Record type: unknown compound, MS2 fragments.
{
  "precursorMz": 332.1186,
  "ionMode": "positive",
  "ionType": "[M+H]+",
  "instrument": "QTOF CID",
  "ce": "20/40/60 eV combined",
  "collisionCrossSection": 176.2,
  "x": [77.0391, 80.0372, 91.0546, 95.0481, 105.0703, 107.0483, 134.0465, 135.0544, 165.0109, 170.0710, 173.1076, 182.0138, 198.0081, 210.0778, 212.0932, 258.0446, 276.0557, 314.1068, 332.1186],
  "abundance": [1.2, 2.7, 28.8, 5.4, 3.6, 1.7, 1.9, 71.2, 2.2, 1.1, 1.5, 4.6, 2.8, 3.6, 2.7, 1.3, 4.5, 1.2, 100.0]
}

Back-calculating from [M+H]+, 332.1186 - 1.0073 yields a neutral mass of 331.1113 Da.
Formula: C15H17N5O2S, +3.1 ppm, RDBE 10 (one of 60 candidates at 10 ppm).
Interpretation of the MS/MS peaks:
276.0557 C11H10N5O2S+, loss of butene (C4H8)
182.0138 C5H4N5OS+, loss of C10H14O
For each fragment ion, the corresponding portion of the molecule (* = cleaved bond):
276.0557 *c1ccccc1S(=O)(=O)Nc1nc2ncccn2n1
Confirmed: CC(C)(C)c1ccccc1S(=O)(=O)Nc1nc2ncccn2n1 (C15H17N5O2S).
